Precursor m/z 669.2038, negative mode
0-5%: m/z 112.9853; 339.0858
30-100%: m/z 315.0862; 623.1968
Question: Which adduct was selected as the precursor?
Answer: [M+HCOO]-
Question: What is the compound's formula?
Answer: C29H36O15
Question: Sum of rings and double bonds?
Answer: 12
Question: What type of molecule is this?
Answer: Flavonoids / Flavonoid glycosides
Question: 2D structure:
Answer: COc1ccc(C=CC(=O)c2c(O)cc(OC3OC(COC4OC(C)C(O)C(O)C4O)C(O)C(O)C3O)cc2OC)cc1O
Question: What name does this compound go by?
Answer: Hesperidin methylchalcone
Question: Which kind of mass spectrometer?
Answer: Orbitrap ID-X
Question: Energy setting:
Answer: 20% (normalized)
